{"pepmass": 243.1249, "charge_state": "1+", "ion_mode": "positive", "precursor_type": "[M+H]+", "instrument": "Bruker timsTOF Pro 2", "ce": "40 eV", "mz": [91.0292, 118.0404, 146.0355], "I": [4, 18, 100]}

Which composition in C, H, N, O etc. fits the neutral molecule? C13H14N4O. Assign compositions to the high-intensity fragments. 146.0355 C7H4N3O+; 118.0404 C6H4N3+. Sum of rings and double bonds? 9. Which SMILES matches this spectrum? O=C(NC1CC1C1CC1)c1cnn2cccnc12.
